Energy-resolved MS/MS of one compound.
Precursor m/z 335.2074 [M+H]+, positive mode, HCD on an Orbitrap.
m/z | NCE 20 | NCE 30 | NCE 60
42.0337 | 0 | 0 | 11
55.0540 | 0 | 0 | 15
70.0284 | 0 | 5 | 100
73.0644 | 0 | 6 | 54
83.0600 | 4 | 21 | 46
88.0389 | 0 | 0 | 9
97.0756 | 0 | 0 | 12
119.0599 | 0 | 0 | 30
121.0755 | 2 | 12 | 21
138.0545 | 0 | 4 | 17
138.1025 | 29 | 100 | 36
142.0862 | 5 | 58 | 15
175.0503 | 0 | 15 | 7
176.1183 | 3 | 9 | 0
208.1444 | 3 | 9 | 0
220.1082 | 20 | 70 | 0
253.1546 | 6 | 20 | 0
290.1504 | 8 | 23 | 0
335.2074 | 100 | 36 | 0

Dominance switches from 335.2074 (C17H27N4O3+) to 70.0284 (C3H4NO+) across the collision energy range.
1. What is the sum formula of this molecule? C17H26N4O3
2. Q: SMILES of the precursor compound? CCN1C(=O)CC(C(=O)N2CCOC(C)(C)C2)C1c1nccn1C
3. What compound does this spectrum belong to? (4S,5S)-4-(2,2-dimethylmorpholine-4-carbonyl)-1-ethyl-5-(1-methyl-1H-imidazol-2-yl)pyrrolidin-2-one
